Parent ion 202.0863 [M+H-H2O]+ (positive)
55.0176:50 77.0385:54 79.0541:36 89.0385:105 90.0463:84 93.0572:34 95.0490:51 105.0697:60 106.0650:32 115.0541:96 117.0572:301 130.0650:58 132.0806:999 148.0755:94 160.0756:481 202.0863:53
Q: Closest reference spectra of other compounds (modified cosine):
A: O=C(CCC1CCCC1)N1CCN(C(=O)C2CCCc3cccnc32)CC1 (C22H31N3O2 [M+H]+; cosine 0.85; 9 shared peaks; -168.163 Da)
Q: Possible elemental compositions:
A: C12H13NO3 (+0.2 ppm), C10H15F2NS (+1.2 ppm), C6H14N5O2P (+4.9 ppm); 4 CHNOPSFCl formulas within 5 ppm
Q: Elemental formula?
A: C12H13NO3
Q: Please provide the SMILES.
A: OC(=O)CCN1C(=O)CCc2ccccc21
Q: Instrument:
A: Orbitrap ID-X, MSn scans merged into one pseudo-MS2
Q: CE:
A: stepped or merged NCE 20/30/40/60
